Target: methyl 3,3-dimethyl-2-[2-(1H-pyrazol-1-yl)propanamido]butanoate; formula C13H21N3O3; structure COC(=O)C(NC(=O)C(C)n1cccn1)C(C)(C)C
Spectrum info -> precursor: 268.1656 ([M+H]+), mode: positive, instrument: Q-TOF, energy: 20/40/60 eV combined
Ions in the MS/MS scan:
86.097 36 C5H12N+
95.061 612 C5H7N2+
112.113 53 C7H14N+
140.082 126 C6H10N3O+
208.145 999 C11H18N3O+
268.166 76 C13H22N3O3+
